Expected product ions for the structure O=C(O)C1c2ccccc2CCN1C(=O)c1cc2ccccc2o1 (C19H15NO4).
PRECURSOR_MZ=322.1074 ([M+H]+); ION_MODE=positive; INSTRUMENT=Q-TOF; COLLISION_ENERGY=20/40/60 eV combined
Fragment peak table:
# peak_mz;I
89.039;28
132.081;7
145.029;100
276.104;60
322.108;2
